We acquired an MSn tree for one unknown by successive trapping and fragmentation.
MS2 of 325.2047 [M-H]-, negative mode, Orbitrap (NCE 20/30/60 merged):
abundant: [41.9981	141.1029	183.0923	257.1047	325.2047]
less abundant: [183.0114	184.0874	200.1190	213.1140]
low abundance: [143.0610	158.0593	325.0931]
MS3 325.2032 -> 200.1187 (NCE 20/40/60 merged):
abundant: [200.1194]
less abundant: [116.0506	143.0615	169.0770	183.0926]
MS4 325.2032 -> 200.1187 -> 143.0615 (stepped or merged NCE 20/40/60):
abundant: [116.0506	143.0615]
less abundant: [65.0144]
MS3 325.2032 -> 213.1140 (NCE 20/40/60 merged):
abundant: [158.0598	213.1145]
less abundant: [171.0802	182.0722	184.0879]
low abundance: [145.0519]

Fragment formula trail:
C19H25N4O- -(C7H11NO)-> C12H14N3- -(C3H7N)-> C9H7N2-
C19H25N4O- -(C7H12O)-> C12H13N4-
{"formula": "C19H26N4O", "smiles": "CCC(NC(=O)CCC1CCNC1)c1ncc(-c2ccccc2)[nH]1"}
